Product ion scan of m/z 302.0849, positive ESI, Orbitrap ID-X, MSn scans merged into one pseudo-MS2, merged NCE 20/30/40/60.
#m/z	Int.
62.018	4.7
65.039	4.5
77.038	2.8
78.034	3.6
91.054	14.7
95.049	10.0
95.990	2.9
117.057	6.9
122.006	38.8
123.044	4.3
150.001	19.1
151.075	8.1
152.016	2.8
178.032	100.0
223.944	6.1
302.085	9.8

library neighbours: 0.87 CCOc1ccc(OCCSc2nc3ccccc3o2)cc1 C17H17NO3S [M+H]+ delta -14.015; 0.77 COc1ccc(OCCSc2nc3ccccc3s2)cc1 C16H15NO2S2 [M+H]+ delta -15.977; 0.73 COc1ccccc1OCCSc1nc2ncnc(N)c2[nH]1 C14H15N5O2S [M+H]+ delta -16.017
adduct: [M+H]+
neutral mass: 301.0773
candidate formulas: C14H9F2N5O (+0.4 ppm), C16H15NO3S (+1.2 ppm), C11H18F3NOS2 (-1.9 ppm), C10H21Cl2N3OS (-2.0 ppm), C8H19N3O5S2 (+3.4 ppm); 21 CHNOPSFCl formulas within 5 ppm
formula: C16H15NO3S
diagnostic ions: 77.038 = phenyl
smiles: c12ccccc1oc(SCCOc1ccccc1OC)n2
